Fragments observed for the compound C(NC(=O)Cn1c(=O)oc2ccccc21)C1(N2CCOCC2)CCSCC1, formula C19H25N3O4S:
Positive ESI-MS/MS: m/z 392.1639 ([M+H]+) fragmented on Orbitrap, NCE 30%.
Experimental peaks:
s (over 30%) at m/z 88.075 [C4H10NO+] 113.042 [C6H9S+] 305.096 [C15H17N2O3S+].
m (5 to 30%) at m/z 392.164 [C19H26N3O4S+] 148.039 [C8H6NO2+] 79.054.
w (up to 5%) at m/z 176.034 [C9H6NO3+] 193.061 [C9H9N2O3+].
